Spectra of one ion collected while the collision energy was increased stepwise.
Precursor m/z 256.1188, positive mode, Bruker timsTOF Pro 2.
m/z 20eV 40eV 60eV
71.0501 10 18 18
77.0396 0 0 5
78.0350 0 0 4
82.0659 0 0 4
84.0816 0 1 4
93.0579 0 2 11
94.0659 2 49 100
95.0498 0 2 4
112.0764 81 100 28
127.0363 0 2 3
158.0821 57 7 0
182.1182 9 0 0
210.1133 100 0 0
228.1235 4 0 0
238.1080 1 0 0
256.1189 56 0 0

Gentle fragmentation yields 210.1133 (C11H16NO3+) as the main ion, while stronger fragmentation makes 94.0659 (C6H8N+) the main ion.
Adduct: [M+H]+
Fragments: 210.1133 C11H16NO3+, 158.0821 C7H12NO3+, 112.0764 C6H10NO+, 94.0659 C6H8N+, 93.0579 C6H7N+, 71.0501 C4H7O+
Formula: C12H17NO5
Smiles: C1COC2CC(C(=O)O)N(C(=O)C3CCCO3)C12
